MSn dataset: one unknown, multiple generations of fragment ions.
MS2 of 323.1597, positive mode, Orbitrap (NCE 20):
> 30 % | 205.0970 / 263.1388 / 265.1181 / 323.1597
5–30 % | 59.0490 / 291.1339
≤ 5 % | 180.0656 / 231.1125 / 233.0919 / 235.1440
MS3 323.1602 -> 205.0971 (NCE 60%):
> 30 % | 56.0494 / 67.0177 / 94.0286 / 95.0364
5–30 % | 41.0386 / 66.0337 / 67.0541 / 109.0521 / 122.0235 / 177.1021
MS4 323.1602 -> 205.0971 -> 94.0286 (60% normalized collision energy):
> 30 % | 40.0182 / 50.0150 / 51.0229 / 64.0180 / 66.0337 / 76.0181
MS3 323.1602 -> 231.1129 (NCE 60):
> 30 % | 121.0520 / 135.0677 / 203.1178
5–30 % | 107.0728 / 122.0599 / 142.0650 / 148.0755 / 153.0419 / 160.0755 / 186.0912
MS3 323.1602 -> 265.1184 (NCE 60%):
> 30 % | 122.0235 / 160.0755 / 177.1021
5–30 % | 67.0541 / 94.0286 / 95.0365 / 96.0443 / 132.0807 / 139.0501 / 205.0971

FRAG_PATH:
C16H23N2O5+ -(C5H10O3)-> C11H13N2O2+ -(C6H9NO)-> C5H4NO+
C16H23N2O5+ -(C3H8O3)-> C13H15N2O2+
C16H23N2O5+ -(C3H6O)-> C13H17N2O4+
{"adduct": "[M+H]+", "formula": "C16H22N2O5", "smiles": "COCCOc1cc(C(=O)NC2(C(=O)OC)CCCC2)ccn1"}
